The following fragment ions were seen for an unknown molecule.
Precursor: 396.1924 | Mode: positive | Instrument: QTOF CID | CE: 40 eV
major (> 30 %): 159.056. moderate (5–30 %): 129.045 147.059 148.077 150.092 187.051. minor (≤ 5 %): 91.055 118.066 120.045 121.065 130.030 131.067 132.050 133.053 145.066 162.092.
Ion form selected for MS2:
[M+H]+
What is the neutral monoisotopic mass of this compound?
395.1845
Which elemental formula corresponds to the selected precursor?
C22H26N3O4+
Key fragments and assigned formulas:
187.051 C10H7N2O2+; 162.092 C10H12NO+; 159.056 C9H7N2O+; 150.092 C9H12NO+; 148.077 C9H10NO+; 130.030 C8H4NO+; 129.045 C8H5N2+; 121.065 C8H9O+
Identify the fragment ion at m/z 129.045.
C8H5N2+
The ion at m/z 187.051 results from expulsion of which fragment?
C12H19NO2
Class-specific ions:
91.055 = benzyl/tropylium
Q: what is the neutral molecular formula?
C22H25N3O4
Double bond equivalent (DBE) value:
12
Detected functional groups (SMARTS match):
amide, methoxy, benzene ring, pyrimidine
2D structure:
COc1ccccc1C(CNC(=O)Cn1cnc2ccccc2c1=O)OC(C)C
What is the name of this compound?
N-[2-(2-methoxyphenyl)-2-(propan-2-yloxy)ethyl]-2-(4-oxo-3,4-dihydroquinazolin-3-yl)acetamide
